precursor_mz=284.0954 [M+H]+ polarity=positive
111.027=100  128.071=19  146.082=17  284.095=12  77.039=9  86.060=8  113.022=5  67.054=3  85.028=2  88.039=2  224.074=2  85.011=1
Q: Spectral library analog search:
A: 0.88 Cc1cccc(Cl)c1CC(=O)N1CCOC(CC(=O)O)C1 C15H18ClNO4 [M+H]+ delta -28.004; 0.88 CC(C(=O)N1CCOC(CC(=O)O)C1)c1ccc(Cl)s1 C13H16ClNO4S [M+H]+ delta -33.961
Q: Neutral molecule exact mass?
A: 283.0878
Q: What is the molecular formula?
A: C13H17NO4S
Q: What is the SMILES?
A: CC(C(=O)N1CCOC(CC(=O)O)C1)c1cccs1
Q: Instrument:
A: Bruker timsTOF Pro 2
Q: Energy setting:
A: stepped 20/40/60 eV
Q: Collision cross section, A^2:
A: 159.7
